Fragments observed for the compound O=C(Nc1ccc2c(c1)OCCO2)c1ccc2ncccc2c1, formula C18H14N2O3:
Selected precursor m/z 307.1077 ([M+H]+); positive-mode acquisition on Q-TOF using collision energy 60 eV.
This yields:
251.082/5
223.088/8
195.093/3
156.045/5
129.058/100
128.050/18
102.047/6
CCS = 178.3
